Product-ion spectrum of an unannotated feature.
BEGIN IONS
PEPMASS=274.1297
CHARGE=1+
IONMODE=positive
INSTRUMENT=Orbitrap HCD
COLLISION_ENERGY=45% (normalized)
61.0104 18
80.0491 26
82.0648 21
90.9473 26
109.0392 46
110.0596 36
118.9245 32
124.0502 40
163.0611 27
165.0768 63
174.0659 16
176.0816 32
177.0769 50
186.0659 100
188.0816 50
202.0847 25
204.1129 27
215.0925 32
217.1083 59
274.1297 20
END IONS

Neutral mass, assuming [M+H]+: 274.1297 - 1.0073 = 273.1224 Da.
How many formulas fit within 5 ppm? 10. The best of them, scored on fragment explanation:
C13H15N5O2 -0.6 ppm, 90%
C8H16ClN9 +2.6 ppm, 73%
C8H15F4N5O +4.2 ppm, 42%
C10H16FN5O3 -4.7 ppm, 40%
Assigning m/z 110.0596 as C6H8NO+ works for C13H15N5O2; the same peak has no subformula in C8H16ClN9.
Preferred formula C13H15N5O2 -- -0.6 ppm, RDBE 9, strongest fragment support.
Consistent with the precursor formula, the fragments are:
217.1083 C11H13N4O+, loss of C2H3NO
188.0816 C10H10N3O+, loss of C3H6N2O
186.0659 C10H8N3O+, loss of C3H8N2O
177.0769 C8H9N4O+, loss of C5H7NO
165.0768 C7H9N4O+, loss of C6H7NO
Verdict: Cc1noc2ncnc(N3CCC4(CNC(=O)C4)C3)c12 (formula C13H15N5O2).
